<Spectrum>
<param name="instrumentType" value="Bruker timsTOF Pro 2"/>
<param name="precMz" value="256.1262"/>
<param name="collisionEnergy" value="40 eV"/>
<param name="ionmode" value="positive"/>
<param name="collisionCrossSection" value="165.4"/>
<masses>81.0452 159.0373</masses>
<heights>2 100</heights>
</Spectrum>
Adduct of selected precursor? [M+H-NH3]+
Monoisotopic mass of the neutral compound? 272.1449
Best-fit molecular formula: C12H18F2N4O
Product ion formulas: 159.0373 C6H5F2N2O+
Candidate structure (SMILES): Cn1nc(C(=O)NC(C)(CN)C2CC2)cc1C(F)F
